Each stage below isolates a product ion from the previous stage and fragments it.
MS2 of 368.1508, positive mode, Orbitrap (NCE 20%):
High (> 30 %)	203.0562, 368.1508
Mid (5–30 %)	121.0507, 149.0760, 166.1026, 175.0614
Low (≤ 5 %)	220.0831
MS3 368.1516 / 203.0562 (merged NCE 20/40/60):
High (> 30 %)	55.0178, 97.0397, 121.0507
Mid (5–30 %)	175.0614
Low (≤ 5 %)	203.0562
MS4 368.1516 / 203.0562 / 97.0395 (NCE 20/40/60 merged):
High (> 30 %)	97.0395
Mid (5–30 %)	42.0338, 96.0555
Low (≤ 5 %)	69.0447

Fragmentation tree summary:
C19H19FN5O2+, minus C10H12FN gives C9H7N4O2+, minus C5H2N2O gives C4H5N2O+
adduct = [M+H]+
formula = C19H18FN5O2
smiles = O=C(CCc1nc(-c2ncccn2)no1)N1CCCC1c1cccc(F)c1
